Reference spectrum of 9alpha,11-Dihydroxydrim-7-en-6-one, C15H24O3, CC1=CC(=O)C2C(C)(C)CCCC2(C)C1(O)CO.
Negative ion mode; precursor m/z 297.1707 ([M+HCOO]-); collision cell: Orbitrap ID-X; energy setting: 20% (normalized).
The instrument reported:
#Product m/z | RelativeIntensity
44.9978 | 100
191.1437 | 3
193.1229 | 2
219.1383 | 16
221.1539 | 16
235.1334 | 2
251.1642 | 5
297.1692 | 2
